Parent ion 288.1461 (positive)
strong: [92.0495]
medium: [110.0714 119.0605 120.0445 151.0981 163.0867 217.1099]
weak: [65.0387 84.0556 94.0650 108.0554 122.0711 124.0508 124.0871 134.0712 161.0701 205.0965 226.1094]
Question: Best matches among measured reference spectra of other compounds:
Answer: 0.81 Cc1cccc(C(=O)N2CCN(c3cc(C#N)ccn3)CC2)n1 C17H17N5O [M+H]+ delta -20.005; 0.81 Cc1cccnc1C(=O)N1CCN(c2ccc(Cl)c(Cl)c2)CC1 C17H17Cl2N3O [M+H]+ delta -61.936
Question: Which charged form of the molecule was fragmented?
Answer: [M+H]+
Question: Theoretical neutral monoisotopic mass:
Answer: 287.1382
Question: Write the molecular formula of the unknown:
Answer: C14H17N5O2
Question: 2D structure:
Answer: Cc1cccc(C(=O)N2CCOC(c3nc(C)n[nH]3)C2)n1
Question: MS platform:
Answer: Bruker timsTOF Pro 2
Question: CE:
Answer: 40 eV
Question: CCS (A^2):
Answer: 162.0
